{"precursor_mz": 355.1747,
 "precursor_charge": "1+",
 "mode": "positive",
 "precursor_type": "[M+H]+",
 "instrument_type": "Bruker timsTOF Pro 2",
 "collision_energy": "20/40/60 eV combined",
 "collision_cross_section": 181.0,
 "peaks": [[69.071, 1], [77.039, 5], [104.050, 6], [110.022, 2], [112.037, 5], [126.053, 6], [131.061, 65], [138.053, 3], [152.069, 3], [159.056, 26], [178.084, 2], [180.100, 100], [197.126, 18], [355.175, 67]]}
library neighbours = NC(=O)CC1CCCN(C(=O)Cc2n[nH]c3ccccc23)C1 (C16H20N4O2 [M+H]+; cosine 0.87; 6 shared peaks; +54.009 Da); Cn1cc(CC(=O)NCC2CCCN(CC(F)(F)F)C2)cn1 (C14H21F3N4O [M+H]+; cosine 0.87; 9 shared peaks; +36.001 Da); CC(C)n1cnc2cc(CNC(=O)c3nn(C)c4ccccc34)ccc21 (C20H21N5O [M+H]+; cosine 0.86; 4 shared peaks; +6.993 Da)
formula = C17H21F3N4O
smiles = O=C(Cc1n[nH]c2ccccc12)NCC1CCN(CC(F)(F)F)CC1
